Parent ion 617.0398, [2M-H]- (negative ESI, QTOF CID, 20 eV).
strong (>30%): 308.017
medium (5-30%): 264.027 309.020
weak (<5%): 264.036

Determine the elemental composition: C11H13ClFNO4S
Annotate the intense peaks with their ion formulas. 308.017 C11H12ClFNO4S-; 264.027 C10H12ClFNO2S-
Assigned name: 3-chloro-5-[(2-fluoroethyl)(methyl)sulfamoyl]-2-methylbenzoic acid
What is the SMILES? Cc1c(Cl)cc(S(=O)(=O)N(C)CCF)cc1C(=O)O
